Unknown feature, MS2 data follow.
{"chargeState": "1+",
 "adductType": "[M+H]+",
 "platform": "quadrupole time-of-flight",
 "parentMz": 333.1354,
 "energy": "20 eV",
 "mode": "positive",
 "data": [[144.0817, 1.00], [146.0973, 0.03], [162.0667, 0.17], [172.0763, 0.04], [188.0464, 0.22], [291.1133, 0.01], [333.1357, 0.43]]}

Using [M+H]+, the arithmetic 333.1354 - 1.0073 gives 332.1281 Da for M.
Elemental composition C19H16N4O2 (+2.4 ppm, RDBE 14), picked from 66 formulas within 10 ppm.
Main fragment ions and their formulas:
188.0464 C9H6N3O2+, loss of C10H11N
172.0763 C11H10NO+, loss of C8H7N3O
162.0667 C8H8N3O+, loss of C11H9NO
146.0973 C10H12N+, loss of C9H5N3O2
144.0817 C10H10N+, loss of C9H7N3O2
The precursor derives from 2-(4-methyl-1H-indol-3-yl)-N-[4-(1,3,4-oxadiazol-2-yl)phenyl]acetamide (C19H16N4O2), SMILES n1ncoc1-c1ccc(NC(=O)Cc2c[nH]c3cccc(C)c23)cc1.
